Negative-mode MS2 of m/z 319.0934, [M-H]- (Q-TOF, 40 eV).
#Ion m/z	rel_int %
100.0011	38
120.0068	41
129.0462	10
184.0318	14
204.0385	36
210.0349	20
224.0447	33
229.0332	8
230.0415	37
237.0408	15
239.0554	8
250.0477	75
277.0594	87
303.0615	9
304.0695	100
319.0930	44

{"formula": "C14H11F3N6", "fragments": "304.0695 C13H7F3N6-; 303.0615 C13H6F3N6-; 239.0554 C10H6F3N4-; 237.0408 C10H4F3N4-; 224.0447 C10H5F3N3-; 204.0385 C10H4F2N3-; 184.0318 C10H3FN3-", "neutral_losses": "CH3 (a methyl radical) to 304.0695", "smiles": "Cn1cc(Nc2cc(C(F)(F)F)nc(-c3ccncc3)n2)cn1"}
